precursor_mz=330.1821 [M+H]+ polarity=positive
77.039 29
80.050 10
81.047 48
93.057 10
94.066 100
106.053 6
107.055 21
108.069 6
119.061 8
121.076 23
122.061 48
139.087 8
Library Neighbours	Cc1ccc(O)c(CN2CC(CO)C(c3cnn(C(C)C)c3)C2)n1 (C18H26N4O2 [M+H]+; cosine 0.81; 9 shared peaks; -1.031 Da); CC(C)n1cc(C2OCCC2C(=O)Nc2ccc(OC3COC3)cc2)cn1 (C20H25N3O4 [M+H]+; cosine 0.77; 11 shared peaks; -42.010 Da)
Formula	C18H23N3O3
Fragments	122.061 C7H8NO+, 121.076 C7H9N2+, 94.066 C6H8N+, 81.047 C4H5N2+, 77.039 C6H5+
Smiles	Cc1ccc(O)c(NC(=O)C2CCOC2c2cnn(C(C)C)c2)c1
Instrument	Bruker timsTOF Pro 2
Collision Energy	60 eV
Ccs	186.8
